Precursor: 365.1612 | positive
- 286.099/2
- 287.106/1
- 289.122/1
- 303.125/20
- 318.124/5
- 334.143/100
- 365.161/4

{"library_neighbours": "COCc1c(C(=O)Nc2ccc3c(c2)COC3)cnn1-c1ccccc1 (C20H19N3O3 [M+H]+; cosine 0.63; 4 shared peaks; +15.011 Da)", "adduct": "[M+H]+", "neutral_mass": "364.1535", "formula": "C20H20N4O3", "smiles": "C(N)(=NOC)c1ccc(-c2ccc(-c3ccc(C(N)=NOC)cc3)o2)cc1", "instrument": "Orbitrap ID-X", "collision_energy": "NCE 30%"}
